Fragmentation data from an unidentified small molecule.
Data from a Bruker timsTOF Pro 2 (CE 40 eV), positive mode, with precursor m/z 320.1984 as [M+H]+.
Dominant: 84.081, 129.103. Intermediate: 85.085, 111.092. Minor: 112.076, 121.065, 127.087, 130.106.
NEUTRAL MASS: 319.1896
PRECURSOR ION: C17H26N3O3+
FORMULA: C17H25N3O3
SMILES: Cc1cccc(OCC(C)NC(=O)NC2C(=O)NCCC2C)c1
NAME: 1-(4-methyl-2-oxopiperidin-3-yl)-3-[1-(3-methylphenoxy)propan-2-yl]urea
